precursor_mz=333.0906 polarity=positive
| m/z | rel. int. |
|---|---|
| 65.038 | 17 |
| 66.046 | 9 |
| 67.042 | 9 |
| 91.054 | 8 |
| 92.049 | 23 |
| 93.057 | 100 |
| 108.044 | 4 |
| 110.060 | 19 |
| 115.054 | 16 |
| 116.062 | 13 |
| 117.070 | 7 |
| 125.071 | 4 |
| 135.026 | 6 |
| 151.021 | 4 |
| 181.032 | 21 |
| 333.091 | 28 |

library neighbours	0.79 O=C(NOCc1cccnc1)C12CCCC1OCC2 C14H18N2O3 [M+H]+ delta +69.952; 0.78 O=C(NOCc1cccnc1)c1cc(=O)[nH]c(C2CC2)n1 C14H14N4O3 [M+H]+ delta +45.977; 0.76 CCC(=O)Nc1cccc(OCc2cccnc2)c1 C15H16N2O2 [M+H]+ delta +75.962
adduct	[M+H]+
formula	C16H16N2O4S
diagnostic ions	91.054 = benzyl/tropylium
smiles	O=C(NOCc1cccnc1)C1CCS(=O)(=O)c2ccccc21
instrument	Orbitrap ID-X, MSn scans merged into one pseudo-MS2
collision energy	merged NCE 20/30/40/60
